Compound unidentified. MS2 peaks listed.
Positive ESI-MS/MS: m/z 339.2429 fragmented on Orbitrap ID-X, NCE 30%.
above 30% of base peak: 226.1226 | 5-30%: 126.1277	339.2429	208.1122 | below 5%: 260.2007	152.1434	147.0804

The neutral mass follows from [M+H]+ as 339.2429 - 1.0073 = 338.2356 Da.
We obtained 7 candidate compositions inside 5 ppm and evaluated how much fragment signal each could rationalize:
C22H30N2O -0.6 ppm, 100%
C12H28F2N8O +0.6 ppm, 93%
C14H32ClFN6 -1.4 ppm, 91%
Selected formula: C22H30N2O (error -0.6 ppm, RDBE 9).
Here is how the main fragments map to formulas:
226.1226 C15H16NO+, loss of C7H15N
208.1122 C15H14N+, loss of C7H17NO
126.1277 C8H16N+, loss of C14H15NO
Pretty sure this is Pirmenol, C22H30N2O, SMILES c1ccc(C(O)(CCCN2C(C)CCCC2C)c2ccccn2)cc1.
